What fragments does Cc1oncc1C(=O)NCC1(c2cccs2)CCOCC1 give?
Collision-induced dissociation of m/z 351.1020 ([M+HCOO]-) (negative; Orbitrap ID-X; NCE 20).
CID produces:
[44.9978,20] [82.0295,9] [C4H4NO-] [264.0698,3] [C13H14NO3S-] [305.0964,100] [C15H17N2O3S-]
